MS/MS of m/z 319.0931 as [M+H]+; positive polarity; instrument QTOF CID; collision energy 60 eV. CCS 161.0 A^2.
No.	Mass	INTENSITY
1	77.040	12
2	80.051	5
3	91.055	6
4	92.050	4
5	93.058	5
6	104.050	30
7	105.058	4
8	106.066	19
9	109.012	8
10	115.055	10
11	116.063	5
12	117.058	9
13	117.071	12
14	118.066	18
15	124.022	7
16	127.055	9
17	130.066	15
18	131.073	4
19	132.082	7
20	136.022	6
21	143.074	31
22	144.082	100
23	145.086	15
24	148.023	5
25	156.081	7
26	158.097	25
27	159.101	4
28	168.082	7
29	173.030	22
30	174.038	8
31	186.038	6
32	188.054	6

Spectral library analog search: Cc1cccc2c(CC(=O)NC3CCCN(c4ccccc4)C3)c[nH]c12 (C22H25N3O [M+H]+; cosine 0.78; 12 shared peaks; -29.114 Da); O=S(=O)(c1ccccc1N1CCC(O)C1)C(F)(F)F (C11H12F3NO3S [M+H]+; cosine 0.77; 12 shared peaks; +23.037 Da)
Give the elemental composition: C13H16F2N2O3S
Annotate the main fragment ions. 186.038 C8H9FNOS+, 173.030 C7H8FNOS+, 156.081 C11H10N+, 118.066 C8H8N+, 117.058 C8H7N+
How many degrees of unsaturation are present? 6
SMILES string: c1(N2CCC(CC(N)=O)C2)ccccc1S(=O)(=O)C(F)F
